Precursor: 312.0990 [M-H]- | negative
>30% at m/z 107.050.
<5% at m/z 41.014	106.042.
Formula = C16H15N3O4
Precursor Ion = C16H14N3O4-
Class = Phenylpropanoids and polyketides > Depsides and depsidones
Groups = carboxylic acid, ester, guanidine, benzene ring
Smiles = c1(OC(=O)c2ccc(N=C(N)N)cc2)ccc(CC(=O)O)cc1
Instrument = Orbitrap ID-X
Collision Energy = NCE 60
